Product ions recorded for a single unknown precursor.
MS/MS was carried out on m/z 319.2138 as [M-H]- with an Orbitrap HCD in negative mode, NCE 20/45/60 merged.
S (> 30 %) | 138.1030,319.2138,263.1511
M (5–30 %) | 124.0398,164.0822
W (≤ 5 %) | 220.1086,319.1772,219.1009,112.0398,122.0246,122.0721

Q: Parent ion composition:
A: C17H27N4O2-
Q: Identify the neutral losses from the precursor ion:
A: C4H8 (butene) to 263.1511
Q: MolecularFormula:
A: C17H28N4O2
Q: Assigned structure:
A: CN1CC(C(=O)Nc2cc(C(C)(C)C)nn2C(C)(C)C)CC1=O
